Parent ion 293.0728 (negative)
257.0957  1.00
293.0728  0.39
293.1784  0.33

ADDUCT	[M+Cl]-
NEUTRAL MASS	258.1038
FORMULA	C11H18N2O3S
FRAGMENTS	257.0957 C11H17N2O3S-
SMILES	c1ccc(C(C)NCC(C)O)cc1S(N)(=O)=O
NAME	3-[1-(2-hydroxypropylamino)ethyl]benzenesulfonamide
INSTRUMENT	Orbitrap ID-X
COLLISION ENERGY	NCE 15%
